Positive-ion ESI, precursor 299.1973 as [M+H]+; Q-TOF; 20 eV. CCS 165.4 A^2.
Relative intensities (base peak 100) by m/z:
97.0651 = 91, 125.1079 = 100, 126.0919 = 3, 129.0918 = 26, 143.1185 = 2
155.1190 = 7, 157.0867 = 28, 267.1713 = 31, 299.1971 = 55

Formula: C15H26N2O4
Name: 2-{1-[4-(methoxymethyl)oxane-4-carbonyl]piperidin-3-yl}acetamide
Smiles: COCC1(C(=O)N2CCCC(CC(N)=O)C2)CCOCC1
